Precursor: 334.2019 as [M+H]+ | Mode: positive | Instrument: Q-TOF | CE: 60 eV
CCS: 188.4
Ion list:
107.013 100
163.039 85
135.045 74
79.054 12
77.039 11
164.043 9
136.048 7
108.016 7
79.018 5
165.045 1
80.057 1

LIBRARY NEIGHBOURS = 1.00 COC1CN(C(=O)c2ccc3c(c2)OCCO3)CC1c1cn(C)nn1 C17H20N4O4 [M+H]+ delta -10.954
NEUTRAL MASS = 333.1940
FORMULA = C19H27NO4
FRAGMENTS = 163.039 C9H7O3+; 135.045 C8H7O2+; 107.013 C6H3O2+; 79.054 C6H7+; 77.039 C6H5+
SMILES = O=C(NCC(CO)CC1CCCCC1)c1ccc2c(c1)OCCO2
